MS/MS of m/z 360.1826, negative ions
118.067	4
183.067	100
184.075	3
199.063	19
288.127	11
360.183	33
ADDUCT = [M-H]-
CANDIDATE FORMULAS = C21H23N5O (-1.1 ppm), C13H25ClFN9 (-1.9 ppm), C14H29F2NO7 (-3.7 ppm); 41 CHNOPSFCl formulas within 10 ppm
FORMULA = C21H23N5O
FRAGMENTS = 288.127 C17H14N5-; 183.067 C10H7N4-; 118.067 C8H8N-
GROUPS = alcohol, benzene ring, pyrimidine
SMILES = c1(N(Cc2ccccc2)CC(C)(C)O)nc2ccccc2c2nc(C)nn12
INSTRUMENT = Bruker timsTOF Pro 2
COLLISION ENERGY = 20 eV
CCS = 191.5
